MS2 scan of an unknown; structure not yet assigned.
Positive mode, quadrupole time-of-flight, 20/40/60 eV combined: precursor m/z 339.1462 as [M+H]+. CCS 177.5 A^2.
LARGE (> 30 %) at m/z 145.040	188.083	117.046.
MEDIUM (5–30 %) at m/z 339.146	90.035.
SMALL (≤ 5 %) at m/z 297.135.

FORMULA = C18H18N4O3
GROUPS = amide, benzene ring, imidazole
SMILES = CC(=O)Nc1cccc(OCCNC(=O)c2ccc3[nH]cnc3c2)c1
